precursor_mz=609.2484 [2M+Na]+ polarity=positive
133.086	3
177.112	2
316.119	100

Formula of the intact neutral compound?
C13H16FN5O2
Rings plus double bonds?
8
Which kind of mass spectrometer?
Bruker timsTOF Pro 2
Which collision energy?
40 eV
CCS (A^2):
251.1
